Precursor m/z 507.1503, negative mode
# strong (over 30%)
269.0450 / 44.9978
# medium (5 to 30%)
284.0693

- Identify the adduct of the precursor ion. [M+HCOO]-
- State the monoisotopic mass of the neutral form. 462.1526
- Candidate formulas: C23H26O10 (-1.1 ppm), C20H23F5N4OS (+1.8 ppm), C24H28Cl2F4 (+3.6 ppm); 153 CHNOPSFCl formulas within 5 ppm
- Composition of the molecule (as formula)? C23H26O10
- Peak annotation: 284.0693 C16H12O5-, 44.9978 CHO2-
- Superclass/class: Furanoisoflavonoids
- Which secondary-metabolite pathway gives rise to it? Shikimates and Phenylpropanoids / Isoflavonoids
- Resolved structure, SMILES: COc1ccc2c(c1OC)OC1c3ccc(OC4OC(CO)C(O)C(O)C4O)cc3OCC21
- Best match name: Methylnissolin-3-O-glucoside
- Anyone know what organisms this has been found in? Astragalus mongholicus
- Instrument: Orbitrap ID-X
- Energy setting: NCE 60
